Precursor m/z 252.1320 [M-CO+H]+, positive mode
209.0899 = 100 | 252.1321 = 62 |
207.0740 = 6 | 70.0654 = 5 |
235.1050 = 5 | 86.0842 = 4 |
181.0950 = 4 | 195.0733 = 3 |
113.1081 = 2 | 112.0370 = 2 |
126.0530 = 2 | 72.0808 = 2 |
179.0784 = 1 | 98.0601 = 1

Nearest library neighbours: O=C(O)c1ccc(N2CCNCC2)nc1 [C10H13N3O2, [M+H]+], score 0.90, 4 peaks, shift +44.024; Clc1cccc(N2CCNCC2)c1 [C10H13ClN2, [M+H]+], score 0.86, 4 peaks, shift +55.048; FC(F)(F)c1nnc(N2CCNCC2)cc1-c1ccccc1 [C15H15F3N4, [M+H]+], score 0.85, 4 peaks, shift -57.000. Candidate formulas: C11H16F3N3O2 (+0.6 ppm), C12H20F2NO2P (-1.2 ppm), C13H17N3O4 (-8.1 ppm); 19 CHNOPSFCl formulas within 10 ppm. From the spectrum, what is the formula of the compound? C11H16F3N3O2. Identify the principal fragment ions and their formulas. 209.0899 C8H12F3N2O+; 207.0740 C8H10F3N2O+; 70.0654 C4H8N+. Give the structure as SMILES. CC1C(=O)NCCN1C1CCN(CC(F)(F)F)C1=O. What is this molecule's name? 3-methyl-4-[2-oxo-1-(2,2,2-trifluoroethyl)pyrrolidin-3-yl]piperazin-2-one. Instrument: Bruker timsTOF Pro 2. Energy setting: 20 eV. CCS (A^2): 148.6.
